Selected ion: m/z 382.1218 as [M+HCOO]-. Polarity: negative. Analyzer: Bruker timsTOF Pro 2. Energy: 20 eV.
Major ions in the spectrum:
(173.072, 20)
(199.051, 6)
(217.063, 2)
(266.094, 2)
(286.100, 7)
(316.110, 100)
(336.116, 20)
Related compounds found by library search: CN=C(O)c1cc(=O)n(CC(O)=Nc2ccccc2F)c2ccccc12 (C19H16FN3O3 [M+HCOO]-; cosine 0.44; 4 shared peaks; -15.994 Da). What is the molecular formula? C16H17F2N3O3. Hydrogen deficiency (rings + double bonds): 9. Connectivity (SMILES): Cn1nc(CC(=O)N2CC(F)(F)CC2CO)c2ccccc2c1=O.
